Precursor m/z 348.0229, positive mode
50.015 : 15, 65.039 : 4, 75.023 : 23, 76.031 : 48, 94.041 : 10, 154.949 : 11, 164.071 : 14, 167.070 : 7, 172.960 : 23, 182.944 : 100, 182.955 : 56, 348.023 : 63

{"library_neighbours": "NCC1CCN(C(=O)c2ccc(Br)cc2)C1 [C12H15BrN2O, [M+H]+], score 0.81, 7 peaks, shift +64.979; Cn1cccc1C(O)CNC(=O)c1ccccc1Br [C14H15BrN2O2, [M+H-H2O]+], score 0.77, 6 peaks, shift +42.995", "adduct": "[M+H]+", "formula": "C16H14BrNO3", "fragments": "182.944 C7H4BrO+; 164.071 C9H10NO2+; 154.949 C6H4Br+; 94.041 C6H6O+; 76.031 C6H4+; 75.023 C6H3+", "smiles": "Cc1cc(NC(=O)c2ccc(Br)cc2)cc2c1OCCO2", "instrument": "Orbitrap ID-X, MSn scans merged into one pseudo-MS2", "collision_energy": "NCE 20/40/45/60 merged"}
